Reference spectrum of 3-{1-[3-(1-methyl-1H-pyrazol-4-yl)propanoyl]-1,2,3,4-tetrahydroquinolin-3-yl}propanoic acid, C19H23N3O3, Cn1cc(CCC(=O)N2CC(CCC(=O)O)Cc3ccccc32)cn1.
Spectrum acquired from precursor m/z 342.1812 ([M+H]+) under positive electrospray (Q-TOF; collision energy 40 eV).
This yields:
95.061;100 C5H7N2+,106.065;4 C7H8N+,109.077;3 C6H9N2+,137.071;16 C7H9N2O+,144.081;81 C10H10N+,170.097;2 C12H12N+,188.107;44 C12H14NO+,206.118;4 C12H16NO2+
